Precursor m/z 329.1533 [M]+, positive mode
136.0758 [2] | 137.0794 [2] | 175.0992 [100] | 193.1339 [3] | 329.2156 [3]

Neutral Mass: 329.1540
Candidate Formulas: C18H20FN3O2 (-0.3 ppm), C8H18F3N9O2 (+0.9 ppm), C11H20FN9S (-2.4 ppm), C15H21F2N3O3 (-3.8 ppm); 20 CHNOPSFCl formulas within 5 ppm
Formula: C18H20FN3O2
Fragments: 193.1339 C11H17N2O+, 175.0992 C11H13NO+
Smiles: COc1ccccc1N1CCC(NC(=O)Nc2cccc(F)c2)C1
Instrument: Orbitrap ID-X
Collision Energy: NCE 20%
